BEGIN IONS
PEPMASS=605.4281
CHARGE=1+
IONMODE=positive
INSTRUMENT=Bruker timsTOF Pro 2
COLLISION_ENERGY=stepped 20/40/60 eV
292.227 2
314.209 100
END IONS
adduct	[2M+Na]+
neutral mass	291.2198
formula	C18H29NO2
fragments	314.209 C18H29NNaO2+
